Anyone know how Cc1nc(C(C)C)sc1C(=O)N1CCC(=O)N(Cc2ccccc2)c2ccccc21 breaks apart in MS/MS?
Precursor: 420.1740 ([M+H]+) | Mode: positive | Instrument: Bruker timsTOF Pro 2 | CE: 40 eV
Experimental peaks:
91.055 29
140.054 15
154.033 2
155.077 29
168.048 88
187.009 3
259.091 20
284.063 6
301.089 4
301.126 3
405.151 3
420.175 100
Ion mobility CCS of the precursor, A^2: 190.6
